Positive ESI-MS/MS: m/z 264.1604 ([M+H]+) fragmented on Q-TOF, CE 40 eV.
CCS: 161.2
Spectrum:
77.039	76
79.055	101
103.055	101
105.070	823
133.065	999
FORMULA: C15H21NO3
SMILES: COCC1CN(C(=O)c2ccc(C)c(C)c2)CCO1
NAME: 4-(3,4-dimethylbenzoyl)-2-(methoxymethyl)morpholine
